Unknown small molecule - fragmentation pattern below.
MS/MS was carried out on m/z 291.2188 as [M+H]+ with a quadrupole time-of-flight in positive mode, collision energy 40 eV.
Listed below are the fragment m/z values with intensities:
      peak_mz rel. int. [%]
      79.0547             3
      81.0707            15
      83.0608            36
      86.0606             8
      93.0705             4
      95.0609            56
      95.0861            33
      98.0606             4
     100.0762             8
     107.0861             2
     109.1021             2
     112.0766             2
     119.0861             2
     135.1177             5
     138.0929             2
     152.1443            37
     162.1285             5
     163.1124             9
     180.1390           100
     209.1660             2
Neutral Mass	290.2107
Precursor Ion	C16H27N4O+
Fragments	180.1390 C11H18NO+, 163.1124 C11H15O+, 152.1443 C10H18N+, 100.0762 C5H10NO+, 95.0861 C7H11+, 95.0609 C5H7N2+, 83.0608 C4H7N2+, 81.0707 C6H9+
Formula	C16H26N4O
Rdbe	6
Groups	urea, piperidine, pyrazole
Smiles	C1CN(C(=O)NCc2cnn(C)c2)CC2(CCCCC2)C1
